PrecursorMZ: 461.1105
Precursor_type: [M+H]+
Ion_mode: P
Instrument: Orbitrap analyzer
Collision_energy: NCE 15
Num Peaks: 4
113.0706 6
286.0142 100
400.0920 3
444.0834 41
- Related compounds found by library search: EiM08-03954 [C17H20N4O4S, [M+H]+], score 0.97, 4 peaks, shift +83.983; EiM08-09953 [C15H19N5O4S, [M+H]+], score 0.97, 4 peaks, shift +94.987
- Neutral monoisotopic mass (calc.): 460.1028
- Predicted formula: C18H19F3N4O5S
- Losses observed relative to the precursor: H3N (ammonia) to 444.0834
- Inferred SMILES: Cc1nc(-c2ccc(OC(F)(F)F)cc2)sc1C(=O)NC(CCCNC(N)=O)C(=O)O
